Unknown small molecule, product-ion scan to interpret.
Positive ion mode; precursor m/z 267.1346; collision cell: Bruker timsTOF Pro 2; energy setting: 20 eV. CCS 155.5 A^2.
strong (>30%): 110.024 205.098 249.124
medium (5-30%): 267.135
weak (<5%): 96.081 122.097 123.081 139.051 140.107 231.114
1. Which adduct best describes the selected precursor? [M+H]+
2. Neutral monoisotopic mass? 266.1267
3. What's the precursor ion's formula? C13H19N2O4+
4. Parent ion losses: H2O (water) to 249.124
5. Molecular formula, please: C13H18N2O4
6. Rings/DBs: 6
7. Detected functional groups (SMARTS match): carboxylic acid; amide; piperidine
8. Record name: 3-[1-(5-methyl-1,3-oxazole-4-carbonyl)piperidin-3-yl]propanoic acid
9. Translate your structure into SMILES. Cc1ocnc1C(=O)N1CCCC(CCC(=O)O)C1
